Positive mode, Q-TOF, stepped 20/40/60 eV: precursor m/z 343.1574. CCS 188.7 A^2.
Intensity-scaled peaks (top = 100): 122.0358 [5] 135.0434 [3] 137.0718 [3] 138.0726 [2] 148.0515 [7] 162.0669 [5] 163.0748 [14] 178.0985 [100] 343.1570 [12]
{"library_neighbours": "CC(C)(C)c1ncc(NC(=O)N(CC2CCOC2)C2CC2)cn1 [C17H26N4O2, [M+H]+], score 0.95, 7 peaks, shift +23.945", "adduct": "[M+H]+", "formula": "C18H19FN4O2", "smiles": "CC(C)(C)c1ncc(NC(=O)C(=O)N2CCc3cccc(F)c32)cn1", "name": "N-(2-tert-butylpyrimidin-5-yl)-2-(7-fluoro-2,3-dihydro-1H-indol-1-yl)-2-oxoacetamide"}
